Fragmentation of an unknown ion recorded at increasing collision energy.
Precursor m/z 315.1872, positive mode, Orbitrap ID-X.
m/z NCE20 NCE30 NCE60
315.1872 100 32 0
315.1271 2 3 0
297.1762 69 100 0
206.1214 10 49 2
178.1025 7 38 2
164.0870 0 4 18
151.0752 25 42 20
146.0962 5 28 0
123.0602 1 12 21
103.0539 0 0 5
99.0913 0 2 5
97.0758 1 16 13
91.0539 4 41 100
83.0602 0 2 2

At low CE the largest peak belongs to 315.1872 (C19H24FN2O+); by high CE, 91.0539 (C7H7+) is largest.
How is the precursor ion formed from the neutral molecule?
[M+H]+
Which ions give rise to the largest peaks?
297.1762 C19H22FN2+; 206.1214 C12H15FN2+; 178.1025 C11H13FN+; 164.0870 C10H11FN+; 146.0962 C10H12N+; 123.0602 C8H8F+; 97.0758 C5H9N2+; 91.0539 C7H7+
What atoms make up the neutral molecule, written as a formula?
C19H23FN2O
Top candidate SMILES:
OC(CN1CCN(Cc2ccccc2)CC1)c1ccc(F)cc1
